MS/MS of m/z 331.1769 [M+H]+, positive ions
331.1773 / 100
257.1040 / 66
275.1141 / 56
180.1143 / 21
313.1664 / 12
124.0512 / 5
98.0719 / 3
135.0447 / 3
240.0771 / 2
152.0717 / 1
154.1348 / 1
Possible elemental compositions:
C17H22N4O3 (+1.3 ppm), C14H26ClF3N2O (+3.2 ppm), C11H27ClN4O5 (+8.0 ppm); 39 CHNOPSFCl formulas within 10 ppm
Which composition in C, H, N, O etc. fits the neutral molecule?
C17H22N4O3
Fragment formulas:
313.1664 C17H21N4O2+; 275.1141 C13H15N4O3+; 257.1040 C13H13N4O2+; 180.1143 C9H14N3O+; 124.0512 C5H6N3O+
Tentative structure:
CCC(C)n1ncc(NC(=O)NCc2cccc(C(=O)O)c2)c1C
Which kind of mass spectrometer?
Bruker timsTOF Pro 2
CE:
20 eV
Collision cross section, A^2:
182.6
